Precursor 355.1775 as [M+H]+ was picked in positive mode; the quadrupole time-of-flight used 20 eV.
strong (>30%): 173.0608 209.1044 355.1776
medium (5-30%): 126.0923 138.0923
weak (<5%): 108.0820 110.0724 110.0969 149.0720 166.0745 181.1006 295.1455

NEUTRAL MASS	354.1692
PRECURSOR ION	C19H23N4O3+
FRAGMENTS	209.1044 C9H13N4O2+, 173.0608 C11H9O2+, 149.0720 C8H9N2O+, 110.0724 C5H8N3+
FORMULA	C19H22N4O3
RDBE	11
GROUPS	amide; methoxy; benzene ring; pyrrolidine; furan
SMILES	CCc1c(C(=O)N2CC(OC)C(c3cn(C)nn3)C2)oc2ccccc12
